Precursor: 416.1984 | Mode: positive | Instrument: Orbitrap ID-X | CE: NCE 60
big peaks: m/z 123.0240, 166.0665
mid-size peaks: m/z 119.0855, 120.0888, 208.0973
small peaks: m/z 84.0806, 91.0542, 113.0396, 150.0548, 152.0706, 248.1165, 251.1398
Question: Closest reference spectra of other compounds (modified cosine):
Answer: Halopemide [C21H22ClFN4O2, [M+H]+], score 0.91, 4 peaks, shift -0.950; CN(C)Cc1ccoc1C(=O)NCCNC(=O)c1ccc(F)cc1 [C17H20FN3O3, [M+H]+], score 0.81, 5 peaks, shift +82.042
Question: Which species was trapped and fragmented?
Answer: [M+H]+
Question: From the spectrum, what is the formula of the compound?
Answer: C22H26FN3O4
Question: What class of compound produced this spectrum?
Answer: Piperazines
Question: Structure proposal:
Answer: O=C(NCCN1CCN(c2cccc3c2OCC(CO)O3)CC1)c1ccc(F)cc1
Question: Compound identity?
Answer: Flesinoxan
